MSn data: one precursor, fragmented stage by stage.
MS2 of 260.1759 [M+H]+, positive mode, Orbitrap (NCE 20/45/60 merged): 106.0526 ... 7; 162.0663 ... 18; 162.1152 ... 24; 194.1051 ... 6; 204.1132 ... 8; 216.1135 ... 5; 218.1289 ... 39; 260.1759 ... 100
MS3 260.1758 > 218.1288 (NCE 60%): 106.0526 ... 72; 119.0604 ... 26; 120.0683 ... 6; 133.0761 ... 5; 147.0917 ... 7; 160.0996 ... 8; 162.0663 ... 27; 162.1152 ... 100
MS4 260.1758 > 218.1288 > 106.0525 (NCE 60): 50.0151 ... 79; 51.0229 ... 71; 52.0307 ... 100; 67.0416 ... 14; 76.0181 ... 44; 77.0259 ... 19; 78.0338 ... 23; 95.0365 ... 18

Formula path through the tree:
C15H22N3O+ -(C3H6)-> C12H16N3O+ -(C6H10NO)-> C6H6N2+
Molecular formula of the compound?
C15H21N3O
Structure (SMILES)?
CC1CN(C(=O)c2ccnc(N3CCC(C)C3)c2)C1
